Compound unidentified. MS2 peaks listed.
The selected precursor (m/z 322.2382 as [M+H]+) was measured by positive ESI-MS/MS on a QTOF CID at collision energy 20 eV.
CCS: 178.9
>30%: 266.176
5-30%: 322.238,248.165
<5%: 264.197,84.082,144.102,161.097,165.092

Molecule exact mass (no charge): 321.2304. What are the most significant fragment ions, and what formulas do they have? 266.176 C15H24NO3+; 248.165 C15H22NO2+. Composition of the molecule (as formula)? C19H31NO3. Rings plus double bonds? 5. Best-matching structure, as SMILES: Cc1cccc(C)c1OCC(O)CNC1CC(C)(C)OC1(C)C.
